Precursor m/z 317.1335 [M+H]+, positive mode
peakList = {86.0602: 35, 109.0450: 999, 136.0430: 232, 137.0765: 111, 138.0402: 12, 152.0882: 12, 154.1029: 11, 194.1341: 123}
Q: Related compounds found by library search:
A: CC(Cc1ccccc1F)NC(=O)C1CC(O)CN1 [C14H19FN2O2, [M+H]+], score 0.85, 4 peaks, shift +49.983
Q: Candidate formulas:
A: C14H21FN2O3S (+1.7 ppm), C9H22ClFN6OS (+4.4 ppm), C9H24N4O4S2 (+7.4 ppm); 52 CHNOPSFCl formulas within 10 ppm
Q: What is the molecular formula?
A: C14H21FN2O3S
Q: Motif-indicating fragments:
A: 109.0450 = fluorobenzyl
Q: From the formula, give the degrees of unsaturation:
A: 5
Q: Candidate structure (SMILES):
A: CC(Cc1ccccc1F)NC(=O)C(C)(C)NS(C)(=O)=O
Q: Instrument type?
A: Bruker timsTOF Pro 2
Q: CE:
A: 40 eV
Q: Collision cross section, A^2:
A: 166.2
